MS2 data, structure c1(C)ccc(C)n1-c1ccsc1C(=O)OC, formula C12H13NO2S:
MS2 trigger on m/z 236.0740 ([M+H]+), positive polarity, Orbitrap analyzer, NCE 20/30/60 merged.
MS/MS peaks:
{65.0385(3); 91.0541(6); 110.0058(2); 115.0541(4); 117.0573(3); 130.0652(3); 131.0729(3); 134.0185(5); 135.0262(2); 142.0651(2); 143.0729(5); 160.0215(15); 161.0293(8); 174.0372(3); 176.0530(31); 186.0374(3); 188.0166(3); 189.0244(41); 204.0478(100); 236.0741(30)}
